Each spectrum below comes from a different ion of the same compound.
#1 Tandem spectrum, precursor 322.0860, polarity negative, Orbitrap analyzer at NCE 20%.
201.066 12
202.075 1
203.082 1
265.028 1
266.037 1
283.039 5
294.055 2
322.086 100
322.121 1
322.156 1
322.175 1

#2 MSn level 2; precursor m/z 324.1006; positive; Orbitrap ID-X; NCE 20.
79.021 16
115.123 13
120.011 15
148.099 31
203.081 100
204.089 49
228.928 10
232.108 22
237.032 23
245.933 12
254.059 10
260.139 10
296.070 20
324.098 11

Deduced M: 323.0933 from 322.0860 as [M-H]-; 323.0933 from 324.1006 as [M+H]+.
FORMULA: C14H17N3O4S
FRAGMENTS: from the [M+H]+ precursor, 296.070 C12H14N3O4S+, 237.032 C10H9N2O3S+, 204.089 C11H12N2O2+, 203.081 C11H11N2O2+, 148.099 C9H12N2+
SMILES: O=C1CC(c2ccc(NS(=O)(=O)N3CCC3)cc2)CC(=O)N1
